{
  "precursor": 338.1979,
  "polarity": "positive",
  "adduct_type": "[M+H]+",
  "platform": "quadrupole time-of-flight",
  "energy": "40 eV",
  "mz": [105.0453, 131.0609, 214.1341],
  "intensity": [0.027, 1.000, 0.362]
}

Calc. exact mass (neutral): 337.1903. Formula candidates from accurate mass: C11H25ClFN9 (+0.2 ppm), C19H23N5O (+1.1 ppm), C12H28N5O4P (+8.1 ppm), C11H24FN7O4 (+9.6 ppm); 24 CHNOPSFCl formulas within 10 ppm. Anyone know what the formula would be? C19H23N5O. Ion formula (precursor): C19H24N5O+. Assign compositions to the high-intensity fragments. 214.1341 C13H16N3+; 131.0609 C8H7N2+. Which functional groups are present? tertiary amine, pyridine, piperidine, imidazole. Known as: 2-(5-cyclobutyl-1,3,4-oxadiazol-2-yl)-1-({imidazo[1,2-a]pyridin-2-yl}methyl)piperidine. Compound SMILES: c1ccn2cc(CN3CCCCC3c3nnc(C4CCC4)o3)nc2c1.
